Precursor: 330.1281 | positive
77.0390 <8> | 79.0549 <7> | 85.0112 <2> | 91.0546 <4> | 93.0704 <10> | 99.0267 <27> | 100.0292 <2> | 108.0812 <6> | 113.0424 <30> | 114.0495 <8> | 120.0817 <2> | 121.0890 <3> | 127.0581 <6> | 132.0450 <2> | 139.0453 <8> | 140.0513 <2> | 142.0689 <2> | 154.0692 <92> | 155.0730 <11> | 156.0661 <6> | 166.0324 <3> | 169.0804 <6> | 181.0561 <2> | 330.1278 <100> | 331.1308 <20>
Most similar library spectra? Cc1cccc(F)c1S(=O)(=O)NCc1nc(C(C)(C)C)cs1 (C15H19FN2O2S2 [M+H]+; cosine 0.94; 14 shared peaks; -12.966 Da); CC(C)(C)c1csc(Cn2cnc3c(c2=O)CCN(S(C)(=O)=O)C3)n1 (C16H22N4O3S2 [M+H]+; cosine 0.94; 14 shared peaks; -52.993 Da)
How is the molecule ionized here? [M+H]+
Formula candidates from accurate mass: C17H19N3O2S (+3.1 ppm), C16H21ClFNO3 (+4.3 ppm), C9H23N5O4S2 (+5.1 ppm), C12H25FNO4PS (-5.4 ppm), C11H24NO8P (-9.5 ppm); 53 CHNOPSFCl formulas within 10 ppm
Composition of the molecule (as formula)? C17H19N3O2S
Can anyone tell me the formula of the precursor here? C17H20N3O2S+
Assigned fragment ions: 154.0692 C8H12NS+, 139.0453 C7H9NS+, 93.0704 C7H9+, 79.0549 C6H7+, 77.0390 C6H5+
Fragment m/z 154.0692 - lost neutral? C9H8N2O2
Any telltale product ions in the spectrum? 77.0390 = phenyl
Index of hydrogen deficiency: 10
Structure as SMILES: CC(C)(C)c1csc(CNC(=O)COc2ccccc2C#N)n1
MS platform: Bruker timsTOF Pro 2
CE: 20/40/60 eV combined
CCS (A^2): 175.6
